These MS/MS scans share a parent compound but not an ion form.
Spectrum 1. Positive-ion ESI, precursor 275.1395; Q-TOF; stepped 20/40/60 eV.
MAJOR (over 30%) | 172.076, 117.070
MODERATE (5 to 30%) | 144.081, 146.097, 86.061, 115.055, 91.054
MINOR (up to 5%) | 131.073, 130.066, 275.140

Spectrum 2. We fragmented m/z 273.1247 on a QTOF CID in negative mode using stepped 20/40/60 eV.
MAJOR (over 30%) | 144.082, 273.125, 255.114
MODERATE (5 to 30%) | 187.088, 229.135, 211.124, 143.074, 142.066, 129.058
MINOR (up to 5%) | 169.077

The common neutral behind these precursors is 274.1322 from 275.1395 as [M+H]+; 274.1320 from 273.1247 as [M-H]-.
Composition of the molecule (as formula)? C15H18N2O3. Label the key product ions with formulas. from the [M+H]+ precursor, 172.076 C11H10NO+; 146.097 C10H12N+; 144.081 C10H10N+; 115.055 C9H7+; 86.061 C4H8NO+. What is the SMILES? Cc1ccc2[nH]c(C(=O)NCCCC(=O)O)cc2c1C. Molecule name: 4-[(4,5-dimethyl-1H-indol-2-yl)formamido]butanoic acid.
